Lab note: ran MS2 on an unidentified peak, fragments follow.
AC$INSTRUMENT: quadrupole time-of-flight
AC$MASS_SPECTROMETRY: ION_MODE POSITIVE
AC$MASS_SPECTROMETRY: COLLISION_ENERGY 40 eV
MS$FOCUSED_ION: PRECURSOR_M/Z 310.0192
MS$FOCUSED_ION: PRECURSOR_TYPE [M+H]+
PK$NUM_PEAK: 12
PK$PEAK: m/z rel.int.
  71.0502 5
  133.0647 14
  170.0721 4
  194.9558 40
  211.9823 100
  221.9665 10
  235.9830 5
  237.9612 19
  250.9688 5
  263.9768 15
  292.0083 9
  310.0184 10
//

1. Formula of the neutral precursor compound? C12H12BrN3O2
2. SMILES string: O=C(Nc1ncc2[nH]ccc2c1Br)C1CCCO1
